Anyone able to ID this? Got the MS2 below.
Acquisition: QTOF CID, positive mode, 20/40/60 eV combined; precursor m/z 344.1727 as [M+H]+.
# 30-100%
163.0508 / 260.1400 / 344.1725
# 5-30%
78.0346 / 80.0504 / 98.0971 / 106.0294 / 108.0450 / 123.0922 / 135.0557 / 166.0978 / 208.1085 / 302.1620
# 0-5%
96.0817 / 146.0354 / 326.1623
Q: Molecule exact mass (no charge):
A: 343.1644
Q: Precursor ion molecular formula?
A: C17H22N5O3+
Q: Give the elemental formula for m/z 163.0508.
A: C8H7N2O2+
Q: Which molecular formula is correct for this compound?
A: C17H21N5O3
Q: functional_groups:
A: amide, pyridine
Q: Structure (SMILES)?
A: CNC(=O)c1ccc(C(=O)N2CCCCCC2c2noc(C)n2)cn1
